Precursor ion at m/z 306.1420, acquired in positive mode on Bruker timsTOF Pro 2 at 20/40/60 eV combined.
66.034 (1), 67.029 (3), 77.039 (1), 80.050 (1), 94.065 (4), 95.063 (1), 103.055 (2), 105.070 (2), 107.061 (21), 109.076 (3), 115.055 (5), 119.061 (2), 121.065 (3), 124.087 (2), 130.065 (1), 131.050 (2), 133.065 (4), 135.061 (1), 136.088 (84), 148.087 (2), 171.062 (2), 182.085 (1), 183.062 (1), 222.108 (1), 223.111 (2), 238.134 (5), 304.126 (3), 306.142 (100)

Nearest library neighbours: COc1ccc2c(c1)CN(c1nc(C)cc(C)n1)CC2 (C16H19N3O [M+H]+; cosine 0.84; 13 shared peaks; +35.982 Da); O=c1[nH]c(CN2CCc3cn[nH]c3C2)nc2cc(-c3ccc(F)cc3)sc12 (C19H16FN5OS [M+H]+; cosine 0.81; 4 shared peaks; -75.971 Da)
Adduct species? [M+H]+
Monoisotopic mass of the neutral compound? 305.1340
Give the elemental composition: C16H17F2N3O
Precursor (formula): C16H18F2N3O+
Exercise: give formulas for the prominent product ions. 238.134 C15H16N3+; 133.065 C9H9O+; 115.055 C9H7+; 109.076 C6H9N2+; 107.061 C6H7N2+
Sum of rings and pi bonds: 9
Which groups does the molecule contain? benzene ring, pyrimidine
Report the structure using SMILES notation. Cc1cc(C)nc(N2CCc3ccc(OC(F)F)cc3C2)n1
